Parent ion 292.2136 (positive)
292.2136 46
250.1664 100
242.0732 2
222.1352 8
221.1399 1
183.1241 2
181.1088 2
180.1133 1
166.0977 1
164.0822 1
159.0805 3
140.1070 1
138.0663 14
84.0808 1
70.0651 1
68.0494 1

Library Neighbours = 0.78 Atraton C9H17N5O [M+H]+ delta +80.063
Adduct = [M+H]+
Neutral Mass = 291.2059
Candidate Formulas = C15H25N5O (+1.4 ppm), C15H33NS2 (+3.0 ppm), C13H30N3O2P (-4.3 ppm), C14H30ClN3O (-4.9 ppm); 5 CHNOPSFCl formulas within 5 ppm
Formula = C15H25N5O
Fragments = 250.1664 C12H20N5O+, 222.1352 C10H16N5O+, 138.0663 C6H8N3O+
Groups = secondary amine, tertiary amine, piperazine, pyrrolidine, pyrimidine
Smiles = CC(C)Oc1cc(N2CCN(C3CCNC3)CC2)ncn1
Instrument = Orbitrap ID-X
Collision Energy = NCE 20%
